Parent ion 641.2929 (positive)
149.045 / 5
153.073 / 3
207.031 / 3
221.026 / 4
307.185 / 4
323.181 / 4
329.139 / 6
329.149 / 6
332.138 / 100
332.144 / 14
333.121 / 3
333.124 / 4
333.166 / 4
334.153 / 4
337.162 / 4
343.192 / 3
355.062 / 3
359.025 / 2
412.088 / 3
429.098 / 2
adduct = [2M+Na]+
formula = C15H23N3O2S
instrument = Bruker timsTOF Pro 2
collision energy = 40 eV
ccs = 241.6
